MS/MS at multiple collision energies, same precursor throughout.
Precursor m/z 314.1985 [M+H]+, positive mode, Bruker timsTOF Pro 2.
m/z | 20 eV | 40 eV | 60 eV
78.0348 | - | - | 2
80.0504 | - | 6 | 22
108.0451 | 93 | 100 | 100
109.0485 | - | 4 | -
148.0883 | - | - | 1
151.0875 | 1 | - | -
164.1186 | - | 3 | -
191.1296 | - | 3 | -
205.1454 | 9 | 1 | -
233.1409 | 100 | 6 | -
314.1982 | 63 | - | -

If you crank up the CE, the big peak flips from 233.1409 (C12H17N4O+) to 108.0451 (C6H6NO+).
Formula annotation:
C17H23N5O
Deduced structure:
c1ccc(C(=O)N2CCN(c3cc(C4(C)CC4)n[nH]3)CC2)n1C
